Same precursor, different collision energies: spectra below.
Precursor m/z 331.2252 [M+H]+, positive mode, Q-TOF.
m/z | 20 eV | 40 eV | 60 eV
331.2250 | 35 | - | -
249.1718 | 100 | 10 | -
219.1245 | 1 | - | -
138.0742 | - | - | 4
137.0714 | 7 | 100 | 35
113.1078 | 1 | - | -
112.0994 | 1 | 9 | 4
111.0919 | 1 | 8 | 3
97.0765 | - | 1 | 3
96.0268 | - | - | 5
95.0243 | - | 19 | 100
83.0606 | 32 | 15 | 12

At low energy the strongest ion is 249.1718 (C13H21N4O+), but at high energy 95.0243 (C4H3N2O+) outgrows it.
1. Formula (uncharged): C17H26N6O
2. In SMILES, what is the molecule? CCCn1cc(C(=O)N2CCN(CC)C(c3nccn3C)C2)cn1
